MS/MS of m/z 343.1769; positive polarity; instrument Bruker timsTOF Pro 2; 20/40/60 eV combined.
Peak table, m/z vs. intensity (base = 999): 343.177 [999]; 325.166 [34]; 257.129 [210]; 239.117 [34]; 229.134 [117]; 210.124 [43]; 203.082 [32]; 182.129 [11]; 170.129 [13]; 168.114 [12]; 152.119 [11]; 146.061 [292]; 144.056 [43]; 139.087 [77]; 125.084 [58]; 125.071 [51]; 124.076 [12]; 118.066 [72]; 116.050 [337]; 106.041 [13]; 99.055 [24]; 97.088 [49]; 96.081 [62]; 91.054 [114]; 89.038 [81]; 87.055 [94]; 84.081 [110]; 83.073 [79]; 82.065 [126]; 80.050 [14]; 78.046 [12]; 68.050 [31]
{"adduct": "[M+H]+", "neutral_mass": "342.1692", "precursor_ion": "C18H23N4O3+", "fragments": "257.129 C15H17N2O2+, 229.134 C14H17N2O+, 146.061 C9H8NO+, 116.050 C8H6N+, 91.054 C7H7+, 87.055 C3H7N2O+, 84.081 C5H10N+, 82.065 C5H8N+", "diagnostic_ions": "91.054 = benzyl/tropylium; 84.081 = tetrahydropyridinium (piperidine type)", "formula": "C18H22N4O3", "rdbe": "10", "groups": "amide, nitrile, urea, benzene ring, piperidine", "smiles": "N#CCc1ccc(OCC(=O)N2CCC(N3CCNC3=O)CC2)cc1"}
